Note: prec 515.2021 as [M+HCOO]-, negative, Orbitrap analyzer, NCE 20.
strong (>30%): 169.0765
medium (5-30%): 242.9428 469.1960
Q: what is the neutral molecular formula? C24H25F3N6O. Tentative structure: O=C(NC1CCN(c2ccc(C(F)(F)F)cn2)CC1)N1CC=C(c2c[nH]c3ncccc23)CC1.
